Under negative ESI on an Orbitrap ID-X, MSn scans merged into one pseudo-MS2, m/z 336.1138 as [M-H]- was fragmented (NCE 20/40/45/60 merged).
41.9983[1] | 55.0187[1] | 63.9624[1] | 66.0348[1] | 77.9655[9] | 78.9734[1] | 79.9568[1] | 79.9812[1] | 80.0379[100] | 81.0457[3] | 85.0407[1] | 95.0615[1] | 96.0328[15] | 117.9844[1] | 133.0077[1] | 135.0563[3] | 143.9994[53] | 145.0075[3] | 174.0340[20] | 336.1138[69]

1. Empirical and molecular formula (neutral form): C14H19N5O3S
2. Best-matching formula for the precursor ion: C14H18N5O3S-
3. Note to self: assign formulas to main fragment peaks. 174.0340 C5H8N3O2S-, 80.0379 C4H4N2-, 77.9655 NO2S-
4. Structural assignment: COc1ccnc(N2CCN(S(=O)(=O)c3cn[nH]c3C)CC2)c1
